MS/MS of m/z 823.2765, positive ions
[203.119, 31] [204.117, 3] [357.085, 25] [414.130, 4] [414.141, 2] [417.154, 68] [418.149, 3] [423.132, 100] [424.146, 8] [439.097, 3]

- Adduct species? [2M+Na]+
- Give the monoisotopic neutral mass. 400.1423
- State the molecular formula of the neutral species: C24H20N2O4
- Formula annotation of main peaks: 423.132 C24H20N2NaO4+; 357.085 C19H14N2NaO4+
- Structure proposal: O=C1C2C3C=CC(C3)C2C(=O)N1c1cccc(N2C(=O)C3C4C=CC(C4)C3C2=O)c1
- Which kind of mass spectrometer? Bruker timsTOF Pro 2
- Energy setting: 40 eV
- CCS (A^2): 281.8
